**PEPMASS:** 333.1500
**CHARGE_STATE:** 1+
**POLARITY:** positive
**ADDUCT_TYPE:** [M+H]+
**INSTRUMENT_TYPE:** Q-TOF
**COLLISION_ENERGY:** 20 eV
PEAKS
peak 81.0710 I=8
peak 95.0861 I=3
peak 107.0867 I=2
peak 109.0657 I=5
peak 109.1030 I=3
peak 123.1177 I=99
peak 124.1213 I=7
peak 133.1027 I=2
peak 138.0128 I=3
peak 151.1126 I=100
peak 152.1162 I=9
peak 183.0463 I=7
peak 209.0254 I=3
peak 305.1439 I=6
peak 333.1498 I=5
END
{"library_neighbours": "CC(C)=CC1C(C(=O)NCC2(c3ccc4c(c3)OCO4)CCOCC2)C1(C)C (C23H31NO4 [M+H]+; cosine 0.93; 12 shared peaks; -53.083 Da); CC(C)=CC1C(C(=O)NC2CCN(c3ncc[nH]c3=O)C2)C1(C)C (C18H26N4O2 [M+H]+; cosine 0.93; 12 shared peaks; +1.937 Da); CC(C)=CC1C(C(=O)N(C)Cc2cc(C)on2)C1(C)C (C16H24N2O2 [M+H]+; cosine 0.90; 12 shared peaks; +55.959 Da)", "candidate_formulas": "C15H20N6OS (+2.4 ppm), C20H17FN4 (-3.0 ppm), C14H21F5O3 (+4.9 ppm), C17H18F2N4O (-6.5 ppm), C19H22ClFN2 (-8.5 ppm); 54 CHNOPSFCl formulas within 10 ppm", "formula": "C15H20N6OS", "fragments": "209.0254 C6H5N6OS+, 183.0463 C5H7N6S+, 151.1126 C10H15O+, 123.1177 C9H15+, 109.1030 C8H13+, 109.0657 C7H9O+, 81.0710 C6H9+", "rdbe": "9", "smiles": "CC(C)=CC1C(C(=O)NCc2nc(-c3nn[nH]n3)cs2)C1(C)C"}
